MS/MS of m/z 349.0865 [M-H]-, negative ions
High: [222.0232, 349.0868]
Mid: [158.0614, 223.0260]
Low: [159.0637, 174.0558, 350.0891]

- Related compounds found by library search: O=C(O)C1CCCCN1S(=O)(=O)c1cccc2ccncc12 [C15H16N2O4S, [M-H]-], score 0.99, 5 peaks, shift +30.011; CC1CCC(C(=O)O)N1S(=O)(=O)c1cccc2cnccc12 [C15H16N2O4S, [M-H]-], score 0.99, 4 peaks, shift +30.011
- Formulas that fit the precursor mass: C16H18N2O5S (+0.4 ppm), C13H20Cl2F4N2 (-0.5 ppm), C15H16FN4O3P (-1.8 ppm), C9H21ClF2N6S2 (+3.4 ppm); 113 CHNOPSFCl formulas within 10 ppm
- What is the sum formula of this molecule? C16H18N2O5S
- Annotate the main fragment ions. 222.0232 C10H8NO3S-, 158.0614 C10H8NO-
- From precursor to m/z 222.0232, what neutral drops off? C6H9NO2
- Deduced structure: COc1ccc(S(=O)(=O)N2CCCCC2C(=O)O)c2ncccc12
- Which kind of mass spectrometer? Bruker timsTOF Pro 2
- Energy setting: 20 eV
- Collision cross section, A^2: 182.0
